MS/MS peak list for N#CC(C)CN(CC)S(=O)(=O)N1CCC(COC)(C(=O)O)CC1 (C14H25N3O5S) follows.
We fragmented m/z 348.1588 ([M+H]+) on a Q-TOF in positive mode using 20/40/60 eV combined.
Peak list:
mz_values: [82.0653,96.0811,113.1077,128.1074,236.0592,270.1276,302.1537,330.1482]
intensity_values: [24,100,37,38,67,56,31,39]
annotation: ["C5H8N+","C6H10N+","C6H13N2+","C7H14NO+","C8H14NO5S+","C12H20N3O2S+","C13H24N3O3S+","C14H24N3O4S+"]
CCS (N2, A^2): 174.5
